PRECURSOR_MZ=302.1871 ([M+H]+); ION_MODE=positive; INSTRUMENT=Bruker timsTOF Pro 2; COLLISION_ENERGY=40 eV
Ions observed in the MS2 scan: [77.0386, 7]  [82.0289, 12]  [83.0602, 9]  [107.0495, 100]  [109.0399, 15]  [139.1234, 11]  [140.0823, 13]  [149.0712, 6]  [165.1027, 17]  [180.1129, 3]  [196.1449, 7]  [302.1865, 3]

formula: C17H23N3O2
smiles: C(C)(C)(C)c1nn(C)cc1C(=O)N(C)Cc1ccc(O)cc1
